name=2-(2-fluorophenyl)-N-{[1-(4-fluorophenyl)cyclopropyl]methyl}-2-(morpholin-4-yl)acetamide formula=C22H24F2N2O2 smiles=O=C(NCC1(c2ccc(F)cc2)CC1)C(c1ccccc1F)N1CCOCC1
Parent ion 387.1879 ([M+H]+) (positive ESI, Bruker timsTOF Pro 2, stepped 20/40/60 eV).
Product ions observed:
big peaks	194.099 387.188
mid-size peaks	103.055 109.045 121.046 123.061 149.077 150.073
small peaks	124.058 272.125
